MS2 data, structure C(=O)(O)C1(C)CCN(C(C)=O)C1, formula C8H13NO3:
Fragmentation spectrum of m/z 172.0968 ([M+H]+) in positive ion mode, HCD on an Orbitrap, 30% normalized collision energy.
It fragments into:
43.0178 5
84.0806 100
112.0756 25
126.0913 10
130.0862 33
172.0970 5
